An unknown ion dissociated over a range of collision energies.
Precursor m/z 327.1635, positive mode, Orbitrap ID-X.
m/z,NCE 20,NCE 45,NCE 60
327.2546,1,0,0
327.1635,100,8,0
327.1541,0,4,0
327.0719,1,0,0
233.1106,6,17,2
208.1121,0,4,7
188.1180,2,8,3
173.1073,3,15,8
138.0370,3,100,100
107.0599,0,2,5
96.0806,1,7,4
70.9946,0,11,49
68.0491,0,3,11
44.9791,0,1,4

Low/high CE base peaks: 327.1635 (C18H23N4S+) / 138.0370 (C7H8NS+).
ADDUCT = [M+H]+
FRAGMENTS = 233.1106 C13H17N2S+, 173.1073 C11H13N2+, 138.0370 C7H8NS+, 68.0491 C4H6N+
FORMULA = C18H22N4S
SMILES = c1ccc(N2CC3CCN(Cc4csc(C5CC5)n4)C3C2)nc1
